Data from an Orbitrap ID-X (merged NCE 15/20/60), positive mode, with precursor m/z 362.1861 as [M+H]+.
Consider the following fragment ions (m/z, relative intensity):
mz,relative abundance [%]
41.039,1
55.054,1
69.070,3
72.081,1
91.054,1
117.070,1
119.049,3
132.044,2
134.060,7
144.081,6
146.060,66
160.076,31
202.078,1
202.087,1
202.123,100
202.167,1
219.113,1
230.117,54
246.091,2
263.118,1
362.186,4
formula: C22H23N3O2
groups: amide; lactam; benzene ring; indole
smiles: CC(C)CC(C(=O)Nc1cccc2[nH]ccc12)N1Cc2ccccc2C1=O
